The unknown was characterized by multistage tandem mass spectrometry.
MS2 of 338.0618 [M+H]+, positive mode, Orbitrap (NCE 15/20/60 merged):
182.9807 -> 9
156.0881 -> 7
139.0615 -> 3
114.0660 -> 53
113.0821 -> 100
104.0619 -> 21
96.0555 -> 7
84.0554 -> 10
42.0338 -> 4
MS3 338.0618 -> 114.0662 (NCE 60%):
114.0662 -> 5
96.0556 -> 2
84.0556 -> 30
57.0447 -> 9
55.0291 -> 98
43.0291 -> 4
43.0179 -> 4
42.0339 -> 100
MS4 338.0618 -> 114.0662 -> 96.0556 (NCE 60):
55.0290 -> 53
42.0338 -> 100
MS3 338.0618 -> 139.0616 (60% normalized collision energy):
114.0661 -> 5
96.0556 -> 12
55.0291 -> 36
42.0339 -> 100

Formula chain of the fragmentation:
C13H17BrN5O+ -(C8H10BrN)-> C5H7N4O+
formula	C13H16BrN5O
smiles	Cc1nc(CNC(=O)NC(C)c2ccc(Br)cc2)n[nH]1
